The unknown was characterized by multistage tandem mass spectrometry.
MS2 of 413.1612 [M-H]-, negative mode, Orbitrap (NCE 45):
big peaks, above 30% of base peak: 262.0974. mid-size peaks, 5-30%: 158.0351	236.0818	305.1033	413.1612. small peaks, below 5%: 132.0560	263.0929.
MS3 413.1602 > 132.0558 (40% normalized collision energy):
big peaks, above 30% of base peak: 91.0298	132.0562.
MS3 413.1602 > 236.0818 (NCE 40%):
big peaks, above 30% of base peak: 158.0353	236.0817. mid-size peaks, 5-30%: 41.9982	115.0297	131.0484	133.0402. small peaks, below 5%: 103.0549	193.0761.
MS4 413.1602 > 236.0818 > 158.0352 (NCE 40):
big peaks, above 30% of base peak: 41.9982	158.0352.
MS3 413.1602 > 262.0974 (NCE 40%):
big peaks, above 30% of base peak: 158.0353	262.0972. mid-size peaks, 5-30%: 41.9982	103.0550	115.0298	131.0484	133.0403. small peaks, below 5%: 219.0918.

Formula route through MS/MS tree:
C24H21N4O3- -(C17H15NO3)-> C7H6N3-
C24H21N4O3- -(C10H11NO2)-> C14H10N3O- -(C6H6)-> C8H4N3O-
C24H21N4O3- -(C8H9NO2)-> C16H12N3O-
So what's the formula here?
C24H22N4O3
Connectivity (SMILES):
CC(NC(=O)OCc1ccccc1)c1ccc(C(=O)Nc2ccnc3[nH]ccc23)cc1
